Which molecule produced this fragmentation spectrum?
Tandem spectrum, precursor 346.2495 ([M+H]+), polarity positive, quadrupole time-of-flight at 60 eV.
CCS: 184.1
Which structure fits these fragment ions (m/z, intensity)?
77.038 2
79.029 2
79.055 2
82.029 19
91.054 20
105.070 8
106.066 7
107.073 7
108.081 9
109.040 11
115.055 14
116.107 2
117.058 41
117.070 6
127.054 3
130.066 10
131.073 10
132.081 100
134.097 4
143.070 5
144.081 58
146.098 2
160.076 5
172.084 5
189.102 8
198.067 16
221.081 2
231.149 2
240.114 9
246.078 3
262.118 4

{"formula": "C20H31N3O2", "smiles": "CC(C)N1CCC(Nc2ccccc2CN2CCC(CO)CC2)C1=O"}
